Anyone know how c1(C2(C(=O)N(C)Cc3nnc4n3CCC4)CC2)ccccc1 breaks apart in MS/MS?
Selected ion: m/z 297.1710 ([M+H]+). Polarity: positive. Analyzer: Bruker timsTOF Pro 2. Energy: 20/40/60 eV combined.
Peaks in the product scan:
peak_list <- data.frame(moz = c(91.0543, 115.0546, 117.0702, 122.0717, 145.0654, 254.1294, 297.1713),
  rel_int = c(0.268, 0.504, 1.000, 0.072, 0.079, 0.116, 0.451),
  label = c("C7H7+", "C9H7+", "C9H9+", "C6H8N3+", "C10H9O+", "C15H16N3O+", "C17H21N4O+"))
Ion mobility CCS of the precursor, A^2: 170.4
